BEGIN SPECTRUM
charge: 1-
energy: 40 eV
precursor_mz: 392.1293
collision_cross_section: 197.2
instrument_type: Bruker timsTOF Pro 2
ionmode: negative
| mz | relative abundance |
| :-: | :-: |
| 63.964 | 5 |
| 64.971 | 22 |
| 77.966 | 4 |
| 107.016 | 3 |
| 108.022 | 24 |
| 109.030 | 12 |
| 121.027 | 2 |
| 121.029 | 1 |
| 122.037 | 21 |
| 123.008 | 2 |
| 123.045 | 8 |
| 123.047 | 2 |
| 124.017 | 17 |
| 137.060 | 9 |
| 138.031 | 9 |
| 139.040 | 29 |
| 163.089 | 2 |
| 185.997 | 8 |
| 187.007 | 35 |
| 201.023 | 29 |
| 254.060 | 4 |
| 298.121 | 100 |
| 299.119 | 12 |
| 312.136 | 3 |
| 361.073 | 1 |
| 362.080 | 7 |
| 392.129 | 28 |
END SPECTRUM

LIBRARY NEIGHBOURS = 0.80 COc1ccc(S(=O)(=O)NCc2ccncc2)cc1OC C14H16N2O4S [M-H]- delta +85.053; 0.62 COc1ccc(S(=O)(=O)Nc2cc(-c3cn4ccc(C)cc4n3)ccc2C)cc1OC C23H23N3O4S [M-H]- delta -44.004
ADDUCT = [M-H]-
CANDIDATE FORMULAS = C18H23N3O5S (+1.9 ppm), C21H28ClNS2 (+3.6 ppm), C24H16FN5 (-6.1 ppm), C21H25ClFNOS (+9.2 ppm); 128 CHNOPSFCl formulas within 10 ppm
FORMULA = C18H23N3O5S
GROUPS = methoxy; sulfonamide; benzene ring; pyridine; morpholine
NAME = 3,4-dimethoxy-N-{[6-(morpholin-4-yl)pyridin-3-yl]methyl}benzene-1-sulfonamide
SMILES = N(Cc1ccc(N2CCOCC2)nc1)S(=O)(=O)c1ccc(OC)c(OC)c1
